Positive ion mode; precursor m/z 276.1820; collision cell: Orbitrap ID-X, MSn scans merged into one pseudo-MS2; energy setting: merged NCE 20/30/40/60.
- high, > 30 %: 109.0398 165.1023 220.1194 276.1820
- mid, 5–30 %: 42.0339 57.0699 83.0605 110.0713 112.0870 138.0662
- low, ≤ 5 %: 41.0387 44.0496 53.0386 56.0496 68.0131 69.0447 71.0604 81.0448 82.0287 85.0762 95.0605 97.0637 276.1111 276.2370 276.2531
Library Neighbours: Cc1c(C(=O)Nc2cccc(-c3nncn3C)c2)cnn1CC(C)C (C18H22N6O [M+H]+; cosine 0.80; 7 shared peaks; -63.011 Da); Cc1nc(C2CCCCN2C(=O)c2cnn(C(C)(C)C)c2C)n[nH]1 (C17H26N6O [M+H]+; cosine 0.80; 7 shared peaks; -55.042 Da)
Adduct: [M+H]+
Candidate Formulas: C14H21N5O (+0.4 ppm), C14H29NS2 (+2.1 ppm), C11H22FN5O2 (-3.7 ppm)
Formula: C14H21N5O
Precursor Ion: C14H22N5O+
Fragments: 220.1194 C10H14N5O+; 165.1023 C9H13N2O+; 138.0662 C6H8N3O+; 112.0870 C5H10N3+; 110.0713 C5H8N3+; 109.0398 C5H5N2O+; 57.0699 C4H9+; 42.0339 C2H4N+
Smiles: c1(C)c(C(=O)N(C)c2cnn(C)c2)cnn1CC(C)C
